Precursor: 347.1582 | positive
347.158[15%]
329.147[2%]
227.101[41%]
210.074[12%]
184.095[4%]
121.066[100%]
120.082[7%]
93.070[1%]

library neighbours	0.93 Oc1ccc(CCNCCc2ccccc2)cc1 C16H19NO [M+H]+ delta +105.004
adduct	[M+H]+
neutral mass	346.1504
formula	C16H21F3N2O3
fragments	227.101 C8H14F3N2O2+; 210.074 C8H11F3NO2+; 184.095 C7H13F3NO+
smiles	COC1(C(F)(F)F)CCN(C(=O)NC2CCCc3occc32)CC1
instrument	Bruker timsTOF Pro 2
collision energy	20 eV
ccs	175.9
